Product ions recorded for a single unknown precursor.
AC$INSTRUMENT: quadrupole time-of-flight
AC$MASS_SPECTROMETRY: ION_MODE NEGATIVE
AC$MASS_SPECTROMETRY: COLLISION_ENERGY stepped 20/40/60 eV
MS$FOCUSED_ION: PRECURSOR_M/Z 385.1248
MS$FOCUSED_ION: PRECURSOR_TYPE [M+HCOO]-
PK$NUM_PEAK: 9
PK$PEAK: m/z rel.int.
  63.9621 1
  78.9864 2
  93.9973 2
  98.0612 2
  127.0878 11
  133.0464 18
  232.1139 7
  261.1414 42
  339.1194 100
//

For [M+HCOO]- the neutral molecule weighs 385.1248 - 44.9982 = 340.1266.
formula_candidates=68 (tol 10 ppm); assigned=C16H21FN2O3S; error=+2.7 ppm; rdbe=7
Breaking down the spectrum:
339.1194 C16H20FN2O3S-, loss of formic acid from the adduct (CH2O2)
261.1414 C15H18FN2O-, loss of C2H4O4S
232.1139 C14H15FNO-, loss of C3H7NO4S
133.0464 C9H6F-, loss of C8H16N2O5S
127.0878 C6H11N2O-, loss of C11H11FO4S
So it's CS(=O)(=O)N1CCCC(C(=O)NC2CCc3cc(F)ccc32)C1, which fits C16H21FN2O3S.
